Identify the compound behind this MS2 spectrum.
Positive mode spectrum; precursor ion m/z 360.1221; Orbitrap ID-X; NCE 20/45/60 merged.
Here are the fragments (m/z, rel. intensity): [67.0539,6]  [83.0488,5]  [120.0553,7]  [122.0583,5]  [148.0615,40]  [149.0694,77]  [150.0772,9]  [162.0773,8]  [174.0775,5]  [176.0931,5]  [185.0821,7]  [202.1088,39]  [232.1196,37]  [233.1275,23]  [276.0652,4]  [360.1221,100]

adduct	[M+H]+
formula	C17H18ClN5O2
smiles	Nc1ncnc2c1c(COc1cccc(Cl)c1)nn2C1CCOCC1
